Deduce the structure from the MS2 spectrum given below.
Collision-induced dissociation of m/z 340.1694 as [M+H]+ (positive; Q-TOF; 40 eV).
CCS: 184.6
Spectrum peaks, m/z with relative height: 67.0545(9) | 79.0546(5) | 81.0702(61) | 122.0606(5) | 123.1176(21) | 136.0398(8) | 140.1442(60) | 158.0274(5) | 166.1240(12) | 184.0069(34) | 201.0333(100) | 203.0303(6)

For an [M+H]+ ion, the uncharged species has mass 340.1694 - 1.0073 = 339.1621 Da.
Taking C16H25N3O3S from the 41 candidates at 10 ppm (+1.4 ppm error, RDBE 6).
So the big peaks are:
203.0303 C10H7N2OS+, loss of C6H19NO2
184.0069 C7H6NO3S+, loss of C9H20N2
166.1240 C10H16NO+, loss of C6H10N2O2S
158.0274 C6H8NO2S+, loss of C10H18N2O
140.1442 C9H18N+, loss of C7H8N2O3S
123.1176 C9H15+, loss of C7H11N3O3S
81.0702 C6H9+, loss of C10H17N3O3S
79.0546 C6H7+, loss of C10H19N3O3S
67.0545 C5H7+, loss of C11H19N3O3S
Structural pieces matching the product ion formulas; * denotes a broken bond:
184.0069 *C(=O)c1[nH]c(C)c(S(*)(=O)=O)c1C
166.1240 *C(=O)N1CCCC1C1CCCC1
158.0274 *c1[nH]c(C)c(S(*)(=O)=O)c1C
140.1442 *N1CCCC1C1CCCC1
Result: 5-(2-cyclopentylpyrrolidine-1-carbonyl)-2,4-dimethyl-1H-pyrrole-3-sulfonamide | C16H25N3O3S | Cc1[nH]c(C(=O)N2CCCC2C2CCCC2)c(C)c1S(N)(=O)=O
